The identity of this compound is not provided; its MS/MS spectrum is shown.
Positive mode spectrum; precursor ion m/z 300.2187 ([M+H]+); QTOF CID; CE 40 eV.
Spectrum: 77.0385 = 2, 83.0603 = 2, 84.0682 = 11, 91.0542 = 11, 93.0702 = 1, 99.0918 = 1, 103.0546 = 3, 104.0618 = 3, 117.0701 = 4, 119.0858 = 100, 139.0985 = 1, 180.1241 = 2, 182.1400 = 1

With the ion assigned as [M+H]+, the free molecule has mass 300.2187 - 1.0073 = 299.2114.
Formula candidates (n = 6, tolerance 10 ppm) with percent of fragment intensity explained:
C17H25N5 +1.4 ppm, 100%
C14H26FN5O -2.4 ppm, 96%
C14H29N5S -9.8 ppm, 96%
Given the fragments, C17H25N5 is the most plausible formula (+1.4 ppm; RDBE 8).
Fragment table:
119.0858 C9H11+, loss of C8H15N5
117.0701 C9H9+, loss of C8H17N5
91.0542 C7H7+, loss of C10H19N5; benzyl/tropylium
84.0682 C4H8N2+, loss of C13H18N3
Suggested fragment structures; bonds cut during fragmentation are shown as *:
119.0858 *Cc1c(C)cccc1C
117.0701 *Cc1c(C)cccc1C
84.0682 *N1CCN(*)CC1
Candidate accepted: n1[nH]c(C)nc1CN1CCN(Cc2c(C)cccc2C)CC1, C17H25N5.
